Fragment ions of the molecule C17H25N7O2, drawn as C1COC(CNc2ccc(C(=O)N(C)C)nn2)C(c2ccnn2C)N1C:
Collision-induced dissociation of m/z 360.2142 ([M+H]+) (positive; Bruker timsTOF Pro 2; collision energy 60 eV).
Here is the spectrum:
(72.0446) 43; (78.0339) 7; (79.0285) 2; (80.0493) 4; (81.0442) 2; (82.0655) 2; (84.0446) 4; (86.0601) 7; (95.0608) 14; (96.0686) 19; (98.0601) 5; (106.0287) 3; (107.0605) 5; (109.0754) 5; (112.0764) 27; (119.0607) 4; (122.0710) 3; (125.0716) 100; (134.0357) 4; (179.0931) 13
CCS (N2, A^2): 185.4
